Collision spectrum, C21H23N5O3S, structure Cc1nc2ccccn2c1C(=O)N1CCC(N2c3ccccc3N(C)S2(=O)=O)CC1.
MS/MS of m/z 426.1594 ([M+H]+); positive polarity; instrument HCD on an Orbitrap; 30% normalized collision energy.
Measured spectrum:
strong (>30%): 176.082 187.123 188.081
medium (5-30%): 119.060 133.076 159.055 159.091
